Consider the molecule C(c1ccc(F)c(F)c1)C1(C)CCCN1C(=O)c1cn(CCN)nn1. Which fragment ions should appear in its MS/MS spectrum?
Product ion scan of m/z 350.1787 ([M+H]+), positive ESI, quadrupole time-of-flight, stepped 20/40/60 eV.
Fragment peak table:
M/Z,Relative intensity
111.056,100.0
350.179,44.8
127.036,29.0
212.125,23.3
322.173,9.0
195.099,8.0
153.052,7.8
83.062,7.0
307.137,4.7
141.052,3.9
